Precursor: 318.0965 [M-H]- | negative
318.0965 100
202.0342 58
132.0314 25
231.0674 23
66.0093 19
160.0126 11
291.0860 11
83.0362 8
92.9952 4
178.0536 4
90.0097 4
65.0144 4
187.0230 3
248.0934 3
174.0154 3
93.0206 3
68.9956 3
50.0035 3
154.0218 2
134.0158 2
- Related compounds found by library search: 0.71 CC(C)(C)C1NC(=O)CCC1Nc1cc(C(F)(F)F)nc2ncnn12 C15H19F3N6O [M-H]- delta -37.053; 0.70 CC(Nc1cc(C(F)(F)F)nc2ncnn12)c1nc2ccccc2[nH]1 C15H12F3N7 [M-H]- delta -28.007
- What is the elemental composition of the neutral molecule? C15H12F3N5
- Mass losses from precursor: CHN (hydrogen cyanide) to 291.0860
- SMILES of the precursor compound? c1(NCC2Cc3ccccc32)cc(C(F)(F)F)nc2ncnn12
- Instrument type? Orbitrap ID-X, MSn scans merged into one pseudo-MS2
- Which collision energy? NCE 20/40/45/60 merged
